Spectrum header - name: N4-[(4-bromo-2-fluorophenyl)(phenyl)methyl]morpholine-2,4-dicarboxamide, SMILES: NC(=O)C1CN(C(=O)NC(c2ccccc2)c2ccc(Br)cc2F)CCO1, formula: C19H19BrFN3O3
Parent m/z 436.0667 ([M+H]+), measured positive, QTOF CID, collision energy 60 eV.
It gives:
-----
86.0597 5 (C4H8NO+)
183.0611 94 (C13H8F+)
184.0686 100 (C13H9F+)
262.9868 11 (C13H9BrF+)
-----
Collision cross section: 192.8
